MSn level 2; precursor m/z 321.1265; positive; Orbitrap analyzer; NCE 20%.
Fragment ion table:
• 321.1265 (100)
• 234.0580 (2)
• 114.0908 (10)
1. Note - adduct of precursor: [M+H]+
2. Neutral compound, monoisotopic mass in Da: 320.1195
3. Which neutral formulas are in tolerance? C16H20N2O3S (-0.7 ppm), C8H22ClFN6O2S (-1.6 ppm), C18H21ClO3 (+4.1 ppm), C9H17FN8O2S (+4.1 ppm); 30 CHNOPSFCl formulas within 5 ppm
4. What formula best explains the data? C16H20N2O3S
5. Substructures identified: tertiary amine; sulfonamide; benzene ring; morpholine
6. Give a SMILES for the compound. O=S(=O)(NCCN1CCOCC1)c1ccc2ccccc2c1
7. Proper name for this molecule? N-[2-(morpholin-4-yl)ethyl]naphthalene-2-sulfonamide
